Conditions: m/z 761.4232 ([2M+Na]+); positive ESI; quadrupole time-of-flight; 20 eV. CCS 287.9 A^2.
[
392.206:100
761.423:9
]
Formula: C20H27N5O2
Fragments: 392.206 C20H27N5NaO2+
